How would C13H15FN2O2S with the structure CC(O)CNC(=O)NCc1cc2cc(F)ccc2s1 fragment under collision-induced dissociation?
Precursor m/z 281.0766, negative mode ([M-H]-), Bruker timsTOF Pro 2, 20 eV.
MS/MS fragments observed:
-----
281.077,100%
100.041,40%
180.029,36%
151.002,20%
238.071,14%
206.009,4%
194.043,3%
-----
Ion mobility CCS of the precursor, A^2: 158.8
